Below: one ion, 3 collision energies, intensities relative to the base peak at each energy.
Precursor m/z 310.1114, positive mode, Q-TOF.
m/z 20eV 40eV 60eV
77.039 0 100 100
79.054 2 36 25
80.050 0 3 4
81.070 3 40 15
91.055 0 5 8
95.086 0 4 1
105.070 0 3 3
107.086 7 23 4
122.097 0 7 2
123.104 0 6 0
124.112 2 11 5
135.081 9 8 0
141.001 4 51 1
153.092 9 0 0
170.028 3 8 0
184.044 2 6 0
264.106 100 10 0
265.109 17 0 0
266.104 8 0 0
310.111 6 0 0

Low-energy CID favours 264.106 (C14H18NO2S+), whereas high-energy CID favours 77.039 (C6H5+).
What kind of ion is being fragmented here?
[M+H]+
Exercise: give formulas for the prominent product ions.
264.106 C14H18NO2S+, 141.001 C6H5O2S+, 124.112 C8H14N+, 107.086 C8H11+, 81.070 C6H9+, 79.054 C6H7+, 77.039 C6H5+
What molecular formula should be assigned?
C15H19NO4S
Structural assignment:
O=C(O)C1CC2CCCCC2N1S(=O)(=O)c1ccccc1
